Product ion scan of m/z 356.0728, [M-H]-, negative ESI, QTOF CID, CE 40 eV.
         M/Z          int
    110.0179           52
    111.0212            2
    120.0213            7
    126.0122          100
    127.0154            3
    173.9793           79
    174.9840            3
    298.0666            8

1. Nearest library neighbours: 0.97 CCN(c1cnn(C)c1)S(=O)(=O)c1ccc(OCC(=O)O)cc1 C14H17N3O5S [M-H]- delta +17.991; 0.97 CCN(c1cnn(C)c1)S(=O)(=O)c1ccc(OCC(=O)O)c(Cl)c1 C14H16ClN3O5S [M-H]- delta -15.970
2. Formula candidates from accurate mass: C18H11N7S (+1.2 ppm), C9H15Cl2F2N9 (+1.5 ppm), C14H16FN3O5S (+1.7 ppm), C10H9F6N7O (+7.8 ppm), C12H15F4N3O3S (+8.5 ppm); 114 CHNOPSFCl formulas within 10 ppm
3. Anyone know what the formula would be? C14H16FN3O5S
4. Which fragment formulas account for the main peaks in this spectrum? 298.0666 C12H13FN3O3S-, 126.0122 C4H4N3S-
5. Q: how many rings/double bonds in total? 8
6. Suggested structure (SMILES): CCN(c1cnn(C)c1)S(=O)(=O)c1ccc(OCC(=O)O)c(F)c1
